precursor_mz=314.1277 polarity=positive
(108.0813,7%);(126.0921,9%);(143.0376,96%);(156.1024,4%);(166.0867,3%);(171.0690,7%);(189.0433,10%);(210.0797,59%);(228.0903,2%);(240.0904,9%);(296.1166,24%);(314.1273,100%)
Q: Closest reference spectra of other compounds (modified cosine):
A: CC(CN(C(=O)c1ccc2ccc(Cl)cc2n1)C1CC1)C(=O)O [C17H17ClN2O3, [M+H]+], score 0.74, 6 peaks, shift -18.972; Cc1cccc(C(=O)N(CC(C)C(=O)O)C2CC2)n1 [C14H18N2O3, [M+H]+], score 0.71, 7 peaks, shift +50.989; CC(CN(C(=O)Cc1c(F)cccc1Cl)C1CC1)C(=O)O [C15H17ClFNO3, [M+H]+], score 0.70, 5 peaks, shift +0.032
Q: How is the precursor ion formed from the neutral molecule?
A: [M+H]+
Q: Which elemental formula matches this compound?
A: C14H20ClN3O3
Q: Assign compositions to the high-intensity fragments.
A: 296.1166 C14H19ClN3O2+, 240.0904 C11H15ClN3O+, 210.0797 C10H13ClN3+, 143.0376 C6H8ClN2+, 126.0921 C7H12NO+
Q: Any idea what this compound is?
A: 3-[2-(4-chloro-3,5-dimethyl-1H-pyrazol-1-yl)-N-cyclopropylacetamido]-2-methylpropanoic acid
Q: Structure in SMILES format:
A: Cc1nn(CC(=O)N(CC(C)C(=O)O)C2CC2)c(C)c1Cl
Q: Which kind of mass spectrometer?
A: Bruker timsTOF Pro 2
Q: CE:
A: 20 eV
Q: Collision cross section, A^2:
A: 168.7
